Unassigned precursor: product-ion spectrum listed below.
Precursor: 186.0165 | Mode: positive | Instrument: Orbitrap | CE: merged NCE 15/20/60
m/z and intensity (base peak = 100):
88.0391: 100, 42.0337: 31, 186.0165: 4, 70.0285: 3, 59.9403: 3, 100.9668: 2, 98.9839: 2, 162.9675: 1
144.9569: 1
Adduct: [M+H]+
Formula: C3H8NO6P
Groups: carboxylic acid, primary amine, phosphate
Name: dl-O-Phosphoserine
Smiles: NC(COP(=O)(O)O)C(=O)O
